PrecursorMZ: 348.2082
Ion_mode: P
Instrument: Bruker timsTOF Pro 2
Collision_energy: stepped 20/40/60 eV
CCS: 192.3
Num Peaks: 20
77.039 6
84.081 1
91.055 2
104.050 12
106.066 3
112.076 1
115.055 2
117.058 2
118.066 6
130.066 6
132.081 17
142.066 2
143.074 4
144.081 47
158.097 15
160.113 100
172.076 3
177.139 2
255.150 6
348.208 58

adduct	[M+H]+
formula	C22H25N3O
smiles	N(C(=O)Cc1c[nH]c2c(C)cccc12)C1CCCN(c2ccccc2)C1
